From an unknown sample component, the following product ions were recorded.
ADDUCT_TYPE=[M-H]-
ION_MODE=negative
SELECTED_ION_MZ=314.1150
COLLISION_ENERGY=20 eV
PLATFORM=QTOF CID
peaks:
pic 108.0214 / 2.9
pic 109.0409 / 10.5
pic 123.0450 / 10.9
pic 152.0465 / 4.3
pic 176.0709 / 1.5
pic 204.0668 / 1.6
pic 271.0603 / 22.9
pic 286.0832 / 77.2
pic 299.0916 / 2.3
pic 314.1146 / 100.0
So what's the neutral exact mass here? 315.1219. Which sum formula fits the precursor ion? C16H16N3O4-. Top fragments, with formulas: 286.0832 C14H12N3O4-; 271.0603 C13H9N3O4-; 152.0465 C6H6N3O2-; 123.0450 C7H7O2-; 109.0409 C5H5N2O-. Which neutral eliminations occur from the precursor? C2H4 (ethylene) to 286.0832. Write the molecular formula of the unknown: C16H17N3O4. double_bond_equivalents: 10. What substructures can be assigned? amide; methoxy; benzene ring; pyrimidine. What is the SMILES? COc1ccc2c(c1)C(NC(=O)c1cnc(OC)nc1)CCO2.
